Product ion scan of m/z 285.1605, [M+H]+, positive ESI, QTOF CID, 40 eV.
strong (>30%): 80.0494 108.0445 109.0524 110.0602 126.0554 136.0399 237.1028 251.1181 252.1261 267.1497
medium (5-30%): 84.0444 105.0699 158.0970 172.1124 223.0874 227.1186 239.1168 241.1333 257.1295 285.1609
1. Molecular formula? C17H20N2O2
2. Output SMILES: c1(=O)cc(C(=O)Nc2c(CC)cccc2CC)ccn1C
